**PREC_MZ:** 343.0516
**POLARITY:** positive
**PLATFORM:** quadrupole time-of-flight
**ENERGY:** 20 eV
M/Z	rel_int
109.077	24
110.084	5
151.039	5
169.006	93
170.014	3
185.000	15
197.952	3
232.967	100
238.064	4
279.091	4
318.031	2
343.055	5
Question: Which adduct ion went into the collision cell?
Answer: [M+H]+
Question: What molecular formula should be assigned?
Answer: C14H15ClN2O4S
Question: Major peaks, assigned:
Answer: 232.967 C8H6ClO4S+; 110.084 C6H10N2+; 109.077 C6H9N2+
Question: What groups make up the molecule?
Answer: nitrile; sulfonamide; benzene ring; aryl chloride
Question: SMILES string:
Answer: C1COc2cc(Cl)c(S(=O)(=O)NC3(C#N)CC3(C)C)cc2O1
